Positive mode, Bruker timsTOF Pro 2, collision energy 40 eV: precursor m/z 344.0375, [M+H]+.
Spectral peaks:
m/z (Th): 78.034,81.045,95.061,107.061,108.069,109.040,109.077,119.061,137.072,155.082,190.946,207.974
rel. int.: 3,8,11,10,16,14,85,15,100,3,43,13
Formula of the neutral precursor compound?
C14H12Cl2FN3O2
Tentative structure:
O=C(NC1(c2ncc[nH]2)CCOC1)c1cc(F)c(Cl)cc1Cl
